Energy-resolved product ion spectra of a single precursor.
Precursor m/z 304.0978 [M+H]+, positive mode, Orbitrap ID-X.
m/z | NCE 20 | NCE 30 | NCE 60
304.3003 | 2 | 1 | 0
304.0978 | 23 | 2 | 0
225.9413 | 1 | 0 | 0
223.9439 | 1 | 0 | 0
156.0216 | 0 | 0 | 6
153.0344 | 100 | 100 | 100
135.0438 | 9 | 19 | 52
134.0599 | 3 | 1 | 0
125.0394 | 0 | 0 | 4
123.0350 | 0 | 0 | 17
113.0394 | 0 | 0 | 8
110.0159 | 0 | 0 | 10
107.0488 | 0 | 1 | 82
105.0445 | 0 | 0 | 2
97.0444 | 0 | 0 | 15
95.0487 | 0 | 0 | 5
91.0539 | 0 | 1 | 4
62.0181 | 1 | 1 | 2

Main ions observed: 153.0344 C8H6FO2+; 135.0438 C8H7O2+; 107.0488 C7H7O+; 97.0444 C6H6F+. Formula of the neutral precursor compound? C16H14FNO4. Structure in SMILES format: COc1ccc(F)cc1C(=O)NCc1ccc(C(=O)O)cc1.
